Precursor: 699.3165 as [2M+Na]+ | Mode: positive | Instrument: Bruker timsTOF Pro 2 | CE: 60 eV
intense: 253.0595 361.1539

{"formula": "C20H22N2O3", "fragments": "253.0595 C12H10N2NaO3+", "smiles": "C1N(C(=O)c2ncoc2-c2ccc(OC)cc2)C(C2CC2)C12CCC2"}
